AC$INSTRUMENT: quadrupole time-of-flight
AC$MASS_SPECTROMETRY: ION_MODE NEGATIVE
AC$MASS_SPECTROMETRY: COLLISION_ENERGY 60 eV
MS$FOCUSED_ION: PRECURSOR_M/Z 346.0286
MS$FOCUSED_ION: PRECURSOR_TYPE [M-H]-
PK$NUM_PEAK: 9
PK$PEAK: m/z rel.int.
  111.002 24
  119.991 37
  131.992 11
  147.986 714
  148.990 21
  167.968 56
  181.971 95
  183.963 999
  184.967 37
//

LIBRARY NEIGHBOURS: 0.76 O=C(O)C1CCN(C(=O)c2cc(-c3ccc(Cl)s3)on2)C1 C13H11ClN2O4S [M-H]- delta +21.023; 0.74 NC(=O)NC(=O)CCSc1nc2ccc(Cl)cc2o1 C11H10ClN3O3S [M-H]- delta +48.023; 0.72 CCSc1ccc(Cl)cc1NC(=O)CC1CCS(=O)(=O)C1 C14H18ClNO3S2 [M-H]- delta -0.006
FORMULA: C13H10ClN7OS
FRAGMENTS: 183.963 C7H3ClNOS-; 167.968 C7H3ClNS-; 147.986 C7H2NOS-
SMILES: Cn1nnnc1Sc1ccc(Cl)cc1NC(=O)c1cnccn1
